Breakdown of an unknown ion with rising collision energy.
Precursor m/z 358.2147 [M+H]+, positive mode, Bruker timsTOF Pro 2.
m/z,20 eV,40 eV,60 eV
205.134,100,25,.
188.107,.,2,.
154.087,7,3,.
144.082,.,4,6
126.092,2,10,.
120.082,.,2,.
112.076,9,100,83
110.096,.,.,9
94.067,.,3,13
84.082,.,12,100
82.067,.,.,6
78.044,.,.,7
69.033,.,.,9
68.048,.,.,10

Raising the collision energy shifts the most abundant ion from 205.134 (C12H17N2O+) to 84.082 (C5H10N+).
Q: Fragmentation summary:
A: 205.134 C12H17N2O+, 126.092 C7H12NO+, 112.076 C6H10NO+, 94.067 C6H8N+, 84.082 C5H10N+, 68.048 C4H6N+
Q: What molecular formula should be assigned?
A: C20H27N3O3
Q: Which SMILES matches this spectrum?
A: CC(NC(=O)C1CCC1)C(=O)N1CCC(C(=O)Nc2ccccc2)CC1
